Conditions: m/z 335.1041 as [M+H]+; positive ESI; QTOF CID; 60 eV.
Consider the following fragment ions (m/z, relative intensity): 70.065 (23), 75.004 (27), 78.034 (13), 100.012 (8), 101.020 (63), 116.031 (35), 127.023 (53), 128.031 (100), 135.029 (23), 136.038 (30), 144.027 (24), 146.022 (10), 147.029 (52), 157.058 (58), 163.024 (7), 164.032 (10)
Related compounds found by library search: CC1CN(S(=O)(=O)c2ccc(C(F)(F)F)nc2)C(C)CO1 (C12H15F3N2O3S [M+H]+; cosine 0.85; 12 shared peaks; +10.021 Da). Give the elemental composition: C14H17F3N2O2S. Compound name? N-[(cyclohex-3-en-1-yl)methyl]-N-methyl-6-(trifluoromethyl)pyridine-3-sulfonamide. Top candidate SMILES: CN(CC1CC=CCC1)S(=O)(=O)c1ccc(C(F)(F)F)nc1.
